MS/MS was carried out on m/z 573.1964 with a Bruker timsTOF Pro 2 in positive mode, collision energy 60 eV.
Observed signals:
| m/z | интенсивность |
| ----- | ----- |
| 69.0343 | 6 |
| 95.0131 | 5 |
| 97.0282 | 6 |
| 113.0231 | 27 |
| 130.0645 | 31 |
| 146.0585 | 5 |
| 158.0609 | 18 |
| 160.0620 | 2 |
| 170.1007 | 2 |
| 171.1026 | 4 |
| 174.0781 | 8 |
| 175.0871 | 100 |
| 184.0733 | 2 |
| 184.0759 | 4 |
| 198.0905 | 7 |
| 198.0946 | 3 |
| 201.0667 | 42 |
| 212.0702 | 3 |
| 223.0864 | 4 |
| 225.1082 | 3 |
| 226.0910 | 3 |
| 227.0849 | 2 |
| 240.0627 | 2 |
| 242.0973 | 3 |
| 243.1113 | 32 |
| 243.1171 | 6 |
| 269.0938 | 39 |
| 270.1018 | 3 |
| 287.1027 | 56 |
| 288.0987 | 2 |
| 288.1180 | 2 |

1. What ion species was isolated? [2M+H]+
2. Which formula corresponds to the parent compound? C15H14N2O4
3. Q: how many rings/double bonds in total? 10
4. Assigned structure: O=C(O)C1(C(=O)NCc2cc(=O)[nH]c3ccccc23)CC1
5. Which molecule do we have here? 1-{[(2-oxo-1,2-dihydroquinolin-4-yl)methyl]carbamoyl}cyclopropane-1-carboxylic acid
